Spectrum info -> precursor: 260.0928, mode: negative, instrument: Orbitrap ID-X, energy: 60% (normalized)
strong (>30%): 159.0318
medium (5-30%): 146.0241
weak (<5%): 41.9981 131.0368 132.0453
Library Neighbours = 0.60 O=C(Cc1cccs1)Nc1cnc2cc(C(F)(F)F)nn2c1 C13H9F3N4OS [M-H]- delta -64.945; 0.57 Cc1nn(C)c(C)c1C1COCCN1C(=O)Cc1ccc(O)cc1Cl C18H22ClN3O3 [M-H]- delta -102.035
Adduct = [M-H]-
Formula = C14H15NO4
Precursor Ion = C14H14NO4-
Fragments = 159.0318 C9H5NO2-; 146.0241 C8H4NO2-
Smiles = CCCCC(C(=O)O)N1C(=O)c2ccccc2C1=O
